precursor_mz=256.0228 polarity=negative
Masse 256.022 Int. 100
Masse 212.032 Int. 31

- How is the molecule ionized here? [M-H]-
- Formulas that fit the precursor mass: C11H6F3NO3 (+0.4 ppm), C17H7NS (+0.6 ppm), C9H11N3O2S2 (+3.1 ppm), C7H16NO3PS2 (-3.3 ppm); 18 CHNOPSFCl formulas within 5 ppm
- What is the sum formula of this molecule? C11H6F3NO3
- In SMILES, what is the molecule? O=C(O)c1c[nH]c2c(C(F)(F)F)cccc2c1=O
- Instrument: Orbitrap ID-X
- Collision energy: NCE 20
